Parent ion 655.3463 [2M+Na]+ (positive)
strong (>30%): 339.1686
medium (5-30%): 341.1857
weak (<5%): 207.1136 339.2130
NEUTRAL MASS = 316.1787
FORMULA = C18H24N2O3
PRECURSOR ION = C36H48N4NaO6+
SMILES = O=C(CNC(=O)C1CCCCC1)NC1CCOc2ccccc21
INSTRUMENT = Bruker timsTOF Pro 2
COLLISION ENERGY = 60 eV
CCS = 255.9
